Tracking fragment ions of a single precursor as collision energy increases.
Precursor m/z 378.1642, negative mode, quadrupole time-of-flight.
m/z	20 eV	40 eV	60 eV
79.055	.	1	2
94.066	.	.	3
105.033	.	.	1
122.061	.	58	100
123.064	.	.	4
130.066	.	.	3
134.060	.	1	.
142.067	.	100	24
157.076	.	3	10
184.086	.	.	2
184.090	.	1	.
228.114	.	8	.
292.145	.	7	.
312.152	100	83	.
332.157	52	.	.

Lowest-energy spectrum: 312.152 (C18H19FN3O-) on top. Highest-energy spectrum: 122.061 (C7H8NO-) on top.
Precursor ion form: [M+HCOO]-
Main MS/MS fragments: 332.157 C18H20F2N3O-, 312.152 C18H19FN3O-, 142.067 C7H9FNO-, 122.061 C7H8NO-
Which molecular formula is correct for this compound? C18H21F2N3O
Canonical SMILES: C(C(=O)NCc1ccc(-n2cccn2)cc1C)C1CCC(F)(F)C1
